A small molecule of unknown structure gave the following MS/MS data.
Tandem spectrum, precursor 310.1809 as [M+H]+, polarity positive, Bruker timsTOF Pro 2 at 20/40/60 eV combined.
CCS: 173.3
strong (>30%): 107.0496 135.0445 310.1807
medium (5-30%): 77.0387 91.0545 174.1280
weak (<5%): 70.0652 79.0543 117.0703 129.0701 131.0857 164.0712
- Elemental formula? C20H23NO2
- In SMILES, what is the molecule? O=C(O)c1ccc(CN2CCCC2CCc2ccccc2)cc1
